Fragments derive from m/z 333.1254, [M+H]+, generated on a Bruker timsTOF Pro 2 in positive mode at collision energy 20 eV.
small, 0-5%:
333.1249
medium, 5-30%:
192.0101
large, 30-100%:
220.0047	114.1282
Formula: C15H19F3N2OS
Groups: amide; thioether; pyridine; piperidine; trifluoromethyl
Name: 1-(3,5-dimethylpiperidin-1-yl)-2-{[5-(trifluoromethyl)pyridin-2-yl]sulfanyl}ethan-1-one
Smiles: CC1CC(C)CN(C(=O)CSc2ccc(C(F)(F)F)cn2)C1
